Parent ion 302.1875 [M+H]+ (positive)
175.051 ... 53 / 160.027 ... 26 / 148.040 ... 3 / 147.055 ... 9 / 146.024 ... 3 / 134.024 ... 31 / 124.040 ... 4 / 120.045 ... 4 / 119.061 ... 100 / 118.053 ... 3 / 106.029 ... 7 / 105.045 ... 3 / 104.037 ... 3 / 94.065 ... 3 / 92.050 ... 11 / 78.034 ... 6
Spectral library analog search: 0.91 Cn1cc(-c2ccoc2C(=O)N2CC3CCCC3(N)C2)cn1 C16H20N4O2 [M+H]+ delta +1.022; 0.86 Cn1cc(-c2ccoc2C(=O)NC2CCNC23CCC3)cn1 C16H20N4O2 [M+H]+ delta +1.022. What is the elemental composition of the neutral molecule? C17H23N3O2. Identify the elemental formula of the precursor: C17H24N3O2+. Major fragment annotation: 175.051 C9H7N2O2+; 160.027 C8H4N2O2+; 147.055 C8H7N2O+; 134.024 C7H4NO2+; 119.061 C7H7N2+; 106.029 C6H4NO+; 92.050 C6H6N+; 78.034 C5H4N+. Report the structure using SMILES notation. o1ccc(-c2cnn(C)c2)c1C(=O)NC1CCCCC1(C)C. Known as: N-(2,2-dimethylcyclohexyl)-3-(1-methyl-1H-pyrazol-4-yl)furan-2-carboxamide. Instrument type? Bruker timsTOF Pro 2. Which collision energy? 60 eV.
